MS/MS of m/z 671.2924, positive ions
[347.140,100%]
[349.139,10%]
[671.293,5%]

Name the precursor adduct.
[2M+Na]+
Give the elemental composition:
C16H24N2O3S
MS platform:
Bruker timsTOF Pro 2
Energy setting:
20 eV
Collision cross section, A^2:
270.1
